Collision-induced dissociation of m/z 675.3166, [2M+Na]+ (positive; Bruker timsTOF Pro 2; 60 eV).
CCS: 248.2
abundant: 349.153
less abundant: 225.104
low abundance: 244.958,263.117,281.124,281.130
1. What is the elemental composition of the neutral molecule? C19H22N2O3
2. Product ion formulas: 349.153 C19H22N2NaO3+; 225.104 C14H13N2O+
3. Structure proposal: CCOCc1cccc(NC(=O)c2cccc(NC(=O)CC)c2)c1
